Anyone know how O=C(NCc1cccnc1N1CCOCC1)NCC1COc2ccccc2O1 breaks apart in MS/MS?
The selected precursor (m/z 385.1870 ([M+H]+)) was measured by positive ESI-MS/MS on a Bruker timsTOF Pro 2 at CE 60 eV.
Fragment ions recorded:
[78.0341 4] C5H4N+
[85.0528 6]
[92.0500 48] C6H6N+
[94.0654 5] C6H8N+
[104.0500 3] C7H6N+
[108.0686 4] C6H8N2+
[108.0812 4] C7H10N+
[110.0605 3]
[119.0607 8] C7H7N2+
[121.0763 100] C7H9N2+
[131.0625 5] C8H7N2+
[132.0682 3] C8H8N2+
[133.0766 38] C8H9N2+
[147.0921 14] C9H11N2+
[148.1000 3] C9H12N2+
[149.0713 38] C8H9N2O+
[149.1079 17] C9H13N2+
[159.0921 5] C10H11N2+
[165.1028 16] C9H13N2O+
[177.1027 21] C10H13N2O+
Collision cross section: 187.6
